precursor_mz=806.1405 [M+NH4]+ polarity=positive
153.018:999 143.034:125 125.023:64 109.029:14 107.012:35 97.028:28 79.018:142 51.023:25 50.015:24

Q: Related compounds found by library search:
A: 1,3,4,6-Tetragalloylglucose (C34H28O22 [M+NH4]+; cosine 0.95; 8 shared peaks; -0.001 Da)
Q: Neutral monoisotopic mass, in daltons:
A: 788.1072
Q: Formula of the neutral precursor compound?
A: C34H28O22
Q: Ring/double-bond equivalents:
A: 21
Q: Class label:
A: Phenylpropanoids and polyketides > Tannins
Q: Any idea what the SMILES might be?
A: O=C(OCC1OC(OC(=O)c2cc(O)c(O)c(O)c2)C(OC(=O)c2cc(O)c(O)c(O)c2)C(O)C1OC(=O)c1cc(O)c(O)c(O)c1)c1cc(O)c(O)c(O)c1
Q: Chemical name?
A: 1,2,4,6-tetragalloylglucose
Q: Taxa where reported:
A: Punica granatum, Phyllanthus niruri, Phyllanthus emblica
Q: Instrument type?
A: Orbitrap ID-X
Q: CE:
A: NCE 60
